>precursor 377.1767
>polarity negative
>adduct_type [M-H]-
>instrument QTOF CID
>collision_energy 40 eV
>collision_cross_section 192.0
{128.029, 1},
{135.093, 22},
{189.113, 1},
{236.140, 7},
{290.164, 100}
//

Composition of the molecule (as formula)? C17H26N6O2S
Main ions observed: 236.140 C12H18N3O2-; 135.093 C8H11N2-
Give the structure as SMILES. CCc1nsc(NCC2CC(=O)N(CCOC)C2c2cnn(C)c2C)n1
